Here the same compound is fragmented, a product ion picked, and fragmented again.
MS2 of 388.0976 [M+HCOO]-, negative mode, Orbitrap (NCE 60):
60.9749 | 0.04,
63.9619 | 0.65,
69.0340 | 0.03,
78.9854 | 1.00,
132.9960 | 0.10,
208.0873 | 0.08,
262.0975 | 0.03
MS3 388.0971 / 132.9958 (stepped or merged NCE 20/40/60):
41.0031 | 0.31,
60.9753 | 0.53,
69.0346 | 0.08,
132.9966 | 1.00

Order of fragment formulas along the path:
C18H18N3O5S-, minus C14H13N3O2 gives C4H5O3S-
Formula: C17H17N3O3S
Smiles: CS(=O)(=O)CCC(=O)Nc1ccc(-n2cnc3ccccc32)cc1
